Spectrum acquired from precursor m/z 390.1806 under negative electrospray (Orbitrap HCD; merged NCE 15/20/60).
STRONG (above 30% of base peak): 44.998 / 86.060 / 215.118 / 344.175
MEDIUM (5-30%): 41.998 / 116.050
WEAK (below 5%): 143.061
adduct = [M+HCOO]-
formula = C22H23N3O
fragments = 344.175 C22H22N3O-, 215.118 C13H15N2O-, 116.050 C8H6N-, 86.060 C4H8NO-, 41.998 CNO-
smiles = CCCC(=O)N(Cc1cccc2[nH]ccc12)Cc1cccc2[nH]ccc12
